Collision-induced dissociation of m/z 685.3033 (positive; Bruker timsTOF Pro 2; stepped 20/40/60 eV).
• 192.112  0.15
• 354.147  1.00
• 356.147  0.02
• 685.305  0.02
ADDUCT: [2M+Na]+
NEUTRAL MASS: 331.1566
FORMULA: C14H25N3O4S
PRECURSOR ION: C28H50N6NaO8S2+
SMILES: COCC1(S(=O)(=O)N2CCCC(N3CCNC3=O)C2)CCC1
NAME: 1-(1-{[1-(methoxymethyl)cyclobutyl]sulfonyl}piperidin-3-yl)imidazolidin-2-one
